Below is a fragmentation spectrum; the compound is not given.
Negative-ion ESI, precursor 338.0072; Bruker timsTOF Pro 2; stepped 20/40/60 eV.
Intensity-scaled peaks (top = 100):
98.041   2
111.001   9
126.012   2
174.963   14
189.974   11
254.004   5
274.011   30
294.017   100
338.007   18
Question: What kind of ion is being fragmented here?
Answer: [M-H]-
Question: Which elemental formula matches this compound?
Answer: C12H12ClF2NO4S
Question: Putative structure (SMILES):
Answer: O=C(O)c1ccc(S(=O)(=O)NC2CCCC2(F)F)c(Cl)c1
